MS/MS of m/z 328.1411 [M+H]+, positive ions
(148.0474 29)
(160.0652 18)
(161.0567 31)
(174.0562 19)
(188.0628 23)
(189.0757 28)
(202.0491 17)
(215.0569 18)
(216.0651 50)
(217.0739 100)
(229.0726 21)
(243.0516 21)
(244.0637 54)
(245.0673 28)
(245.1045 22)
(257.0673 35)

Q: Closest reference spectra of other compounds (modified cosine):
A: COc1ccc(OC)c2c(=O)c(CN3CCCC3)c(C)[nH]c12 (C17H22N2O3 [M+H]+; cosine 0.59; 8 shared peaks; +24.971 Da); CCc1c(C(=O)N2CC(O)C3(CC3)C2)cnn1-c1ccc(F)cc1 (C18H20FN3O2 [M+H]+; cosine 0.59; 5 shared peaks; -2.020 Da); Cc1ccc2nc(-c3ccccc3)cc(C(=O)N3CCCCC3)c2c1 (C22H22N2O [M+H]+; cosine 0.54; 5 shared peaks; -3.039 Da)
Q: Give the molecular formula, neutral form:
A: C16H17N5O3
Q: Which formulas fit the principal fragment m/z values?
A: 257.0673 C12H9N4O3+, 245.1045 C12H13N4O2+, 245.0673 C11H9N4O3+, 244.0637 C14H6N5+, 217.0739 C10H9N4O2+
Q: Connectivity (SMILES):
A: CCCc1nc2c3cc(OC)c(OC)cc3n(CC#N)c(=O)n2n1
Q: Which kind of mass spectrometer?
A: Bruker timsTOF Pro 2
Q: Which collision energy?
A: 60 eV
Q: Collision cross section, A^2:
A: 180.9
